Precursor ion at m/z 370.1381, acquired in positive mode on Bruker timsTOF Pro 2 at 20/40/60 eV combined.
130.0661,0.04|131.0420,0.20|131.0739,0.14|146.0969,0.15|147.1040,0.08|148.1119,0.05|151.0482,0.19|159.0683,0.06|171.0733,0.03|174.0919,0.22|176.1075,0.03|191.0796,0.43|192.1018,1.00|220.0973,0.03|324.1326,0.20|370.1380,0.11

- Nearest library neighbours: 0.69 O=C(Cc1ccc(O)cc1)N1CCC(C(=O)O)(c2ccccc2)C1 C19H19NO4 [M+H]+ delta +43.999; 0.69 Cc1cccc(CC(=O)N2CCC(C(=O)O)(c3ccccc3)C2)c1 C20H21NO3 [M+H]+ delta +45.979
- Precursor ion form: [M+H]+
- Give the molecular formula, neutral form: C17H18F3N3O3
- Exercise: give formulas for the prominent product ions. 324.1326 C16H17F3N3O+, 192.1018 C11H14NO2+, 191.0796 C8H10F3N2+
- Key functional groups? carboxylic acid, amide, benzene ring, pyrazole, trifluoromethyl
- Structure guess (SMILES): Cc1cn(C(C)(C)C(=O)Nc2cccc(CC(=O)O)c2)nc1C(F)(F)F
- Identity: 2-(3-{2-methyl-2-[4-methyl-3-(trifluoromethyl)-1H-pyrazol-1-yl]propanamido}phenyl)acetic acid
